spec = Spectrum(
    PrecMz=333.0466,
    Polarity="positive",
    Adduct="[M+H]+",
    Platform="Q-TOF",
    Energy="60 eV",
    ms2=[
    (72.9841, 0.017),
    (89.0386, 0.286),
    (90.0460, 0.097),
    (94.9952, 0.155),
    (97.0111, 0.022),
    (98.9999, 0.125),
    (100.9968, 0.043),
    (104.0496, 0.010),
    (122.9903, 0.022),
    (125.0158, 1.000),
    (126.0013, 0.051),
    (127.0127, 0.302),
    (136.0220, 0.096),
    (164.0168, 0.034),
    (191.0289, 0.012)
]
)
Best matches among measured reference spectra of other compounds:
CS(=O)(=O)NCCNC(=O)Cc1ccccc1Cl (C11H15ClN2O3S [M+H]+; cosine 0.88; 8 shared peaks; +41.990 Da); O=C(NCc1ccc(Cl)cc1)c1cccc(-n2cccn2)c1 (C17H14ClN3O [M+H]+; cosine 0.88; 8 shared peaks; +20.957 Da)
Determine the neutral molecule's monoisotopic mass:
332.0386
Formulas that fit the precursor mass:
C11H16ClF2O5P (+0.4 ppm), C16H13ClN2O2S (+2.1 ppm), C9H14ClFN2O8 (-8.9 ppm); 109 CHNOPSFCl formulas within 10 ppm
What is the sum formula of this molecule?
C16H13ClN2O2S
What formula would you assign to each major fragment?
164.0168 C8H6NOS+, 136.0220 C7H6NS+, 125.0158 C7H6Cl+, 90.0460 C7H6+, 89.0386 C7H5+
Substructure-indicative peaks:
125.0158 = chlorobenzyl
Structure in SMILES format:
Cc1nc(-c2cc(C(=O)NCc3ccc(Cl)cc3)co2)cs1
